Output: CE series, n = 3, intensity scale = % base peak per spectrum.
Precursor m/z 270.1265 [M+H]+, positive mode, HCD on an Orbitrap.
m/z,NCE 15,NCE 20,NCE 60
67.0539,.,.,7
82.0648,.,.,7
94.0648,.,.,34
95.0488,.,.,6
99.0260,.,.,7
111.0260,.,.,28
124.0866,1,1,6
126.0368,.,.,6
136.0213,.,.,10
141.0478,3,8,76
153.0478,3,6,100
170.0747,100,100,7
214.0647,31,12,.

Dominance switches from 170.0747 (C7H12N3S+) to 153.0478 (C7H9N2S+) across the collision energy range.
1. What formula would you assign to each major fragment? 214.0647 C8H12N3O2S+, 170.0747 C7H12N3S+, 153.0478 C7H9N2S+, 141.0478 C6H9N2S+, 94.0648 C6H8N+
2. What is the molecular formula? C12H19N3O2S
3. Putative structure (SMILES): CC(C)(C)OC(=O)N1CCCC1c1csc(N)n1
